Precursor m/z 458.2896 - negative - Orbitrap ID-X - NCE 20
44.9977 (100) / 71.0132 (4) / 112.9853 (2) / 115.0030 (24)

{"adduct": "[M+HCOO]-", "formula": "C22H35N7O", "smiles": "CCCNc1cc(N2CCC(CCC(=O)NCc3c(C)nn(C)c3C)CC2)ncn1"}
